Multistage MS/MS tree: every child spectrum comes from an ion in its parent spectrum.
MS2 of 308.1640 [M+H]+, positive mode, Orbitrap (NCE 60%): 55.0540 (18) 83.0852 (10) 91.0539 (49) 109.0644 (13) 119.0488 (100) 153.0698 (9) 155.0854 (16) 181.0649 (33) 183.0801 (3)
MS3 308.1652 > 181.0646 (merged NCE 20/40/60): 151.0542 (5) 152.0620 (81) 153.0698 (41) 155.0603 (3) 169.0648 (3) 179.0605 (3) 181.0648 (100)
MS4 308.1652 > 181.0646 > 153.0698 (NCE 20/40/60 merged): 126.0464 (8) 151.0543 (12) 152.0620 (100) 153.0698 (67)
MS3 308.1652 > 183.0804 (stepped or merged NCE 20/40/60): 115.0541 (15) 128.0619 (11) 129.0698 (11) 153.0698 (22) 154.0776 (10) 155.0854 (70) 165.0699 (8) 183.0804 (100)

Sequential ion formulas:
C20H22NO2+ -(C7H13NO)-> C13H9O+ -(CO)-> C12H9+
C20H22NO2+ -(C7H11NO)-> C13H11O+
1. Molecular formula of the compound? C20H21NO2
2. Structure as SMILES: O=C(Cc1coc2ccc3ccccc3c12)NC1CCCCC1
3. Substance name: N-cyclohexyl-2-naphtho[2,1-b]furan-1-ylacetamide
